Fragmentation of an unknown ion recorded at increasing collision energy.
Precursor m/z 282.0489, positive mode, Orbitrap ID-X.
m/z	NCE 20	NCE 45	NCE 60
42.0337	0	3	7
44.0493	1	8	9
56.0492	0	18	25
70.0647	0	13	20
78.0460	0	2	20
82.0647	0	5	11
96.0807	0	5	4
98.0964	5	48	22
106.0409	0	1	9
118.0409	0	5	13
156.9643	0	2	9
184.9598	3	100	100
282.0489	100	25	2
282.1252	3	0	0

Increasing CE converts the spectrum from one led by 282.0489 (C13H17BrNO+) to one led by 184.9598 (C7H6BrO+).
Question: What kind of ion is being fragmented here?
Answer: [M+H]+
Question: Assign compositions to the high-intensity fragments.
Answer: 184.9598 C7H6BrO+, 118.0409 C8H6O+, 98.0964 C6H12N+, 82.0647 C5H8N+, 78.0460 C6H6+, 70.0647 C4H8N+, 56.0492 C3H6N+
Question: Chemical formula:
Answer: C13H16BrNO
Question: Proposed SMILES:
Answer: Brc1ccc2c(c1)CCC1(CCNCC1)O2
